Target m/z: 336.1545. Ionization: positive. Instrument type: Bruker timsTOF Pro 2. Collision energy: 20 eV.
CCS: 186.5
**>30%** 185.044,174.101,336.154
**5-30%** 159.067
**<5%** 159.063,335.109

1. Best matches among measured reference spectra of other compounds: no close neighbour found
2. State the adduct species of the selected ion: [M+Na]+
3. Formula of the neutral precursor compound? C15H19N7O
4. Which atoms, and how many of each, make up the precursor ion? C15H19N7NaO+
5. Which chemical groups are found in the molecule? nitrile, urea, pyrazole
6. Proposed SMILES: CC(C)(C)c1ccc(NC(=O)Nc2ccn(CCC#N)n2)nn1
